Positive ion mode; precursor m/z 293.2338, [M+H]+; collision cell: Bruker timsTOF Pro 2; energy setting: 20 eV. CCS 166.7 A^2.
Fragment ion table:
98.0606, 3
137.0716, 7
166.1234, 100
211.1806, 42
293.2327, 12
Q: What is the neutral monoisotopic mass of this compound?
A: 292.2263
Q: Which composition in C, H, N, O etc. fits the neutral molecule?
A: C16H28N4O
Q: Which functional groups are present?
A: amide, tertiary amine, pyrazole
Q: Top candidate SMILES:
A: Cc1cnn(CCC(=O)N(CCN(C)C)C2CCCC2)c1
Q: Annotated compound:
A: N-cyclopentyl-N-[2-(dimethylamino)ethyl]-3-(4-methyl-1H-pyrazol-1-yl)propanamide
